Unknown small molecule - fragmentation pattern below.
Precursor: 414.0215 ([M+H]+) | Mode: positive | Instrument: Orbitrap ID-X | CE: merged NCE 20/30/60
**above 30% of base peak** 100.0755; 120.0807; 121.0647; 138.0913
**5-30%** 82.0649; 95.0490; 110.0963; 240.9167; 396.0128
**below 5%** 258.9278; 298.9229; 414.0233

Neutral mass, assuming [M+H]+: 414.0215 - 1.0073 = 413.0142 Da.
Elemental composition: C16H17BrClN3O3, +0.1 ppm, RDBE 9.
Consistent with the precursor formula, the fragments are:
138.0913 C8H12NO+, loss of C8H6BrClN2O2
121.0647 C8H9O+, loss of C8H9BrClN3O2
120.0807 C8H10N+, loss of C8H8BrClN2O3
110.0963 C7H12N+, loss of C9H6BrClN2O3
100.0755 C5H10NO+, loss of C11H8BrClN2O2
Predicted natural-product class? Alkaloids; Anthranilic acid alkaloids; Quinazoline alkaloids
The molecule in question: Halofuginone (C16H17BrClN3O3), SMILES O=C(CC1NCCCC1O)Cn1cnc2cc(Br)c(Cl)cc2c1=O.
